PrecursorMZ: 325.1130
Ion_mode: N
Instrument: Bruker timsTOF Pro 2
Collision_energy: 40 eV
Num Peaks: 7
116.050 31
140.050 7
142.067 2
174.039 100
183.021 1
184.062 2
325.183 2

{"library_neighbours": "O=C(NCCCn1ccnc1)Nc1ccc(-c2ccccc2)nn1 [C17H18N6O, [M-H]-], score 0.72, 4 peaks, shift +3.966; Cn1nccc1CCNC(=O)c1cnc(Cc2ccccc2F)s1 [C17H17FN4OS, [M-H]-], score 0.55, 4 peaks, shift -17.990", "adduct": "[M-H]-", "candidate_formulas": "C17H18N4OS (+0.4 ppm), C13H23FO6S (+1.0 ppm), C10H15FN10S (+5.2 ppm); 52 CHNOPSFCl formulas within 10 ppm", "formula": "C17H18N4OS", "fragments": "174.039 C10H8NS-", "name": "2-benzyl-N-[2-(1-methyl-1H-pyrazol-5-yl)ethyl]-1,3-thiazole-5-carboxamide", "smiles": "C(c1ccccc1)c1ncc(C(=O)NCCc2ccnn2C)s1"}
